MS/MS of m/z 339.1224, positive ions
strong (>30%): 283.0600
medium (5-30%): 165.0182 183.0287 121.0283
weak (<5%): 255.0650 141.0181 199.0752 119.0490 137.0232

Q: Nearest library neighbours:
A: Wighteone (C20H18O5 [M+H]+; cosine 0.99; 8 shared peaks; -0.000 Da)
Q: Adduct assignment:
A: [M+H]+
Q: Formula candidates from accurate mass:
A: C12H19F5O5 (-0.4 ppm), C20H18O5 (-0.9 ppm), C12H22N2O7S (+1.0 ppm), C21H19FOS (+3.1 ppm), C13H15FN6O4 (+3.7 ppm); 40 CHNOPSFCl formulas within 5 ppm
Q: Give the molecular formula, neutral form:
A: C20H18O5
Q: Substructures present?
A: phenol; benzene ring
Q: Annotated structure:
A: CC1(C)CCc2c(cc3occ(-c4ccc(O)cc4)c(=O)c3c2O)O1
Q: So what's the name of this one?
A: Dihydroalpinumisoflavone
Q: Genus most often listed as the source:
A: Erythrina
Q: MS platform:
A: Orbitrap ID-X
Q: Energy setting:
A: 60% (normalized)
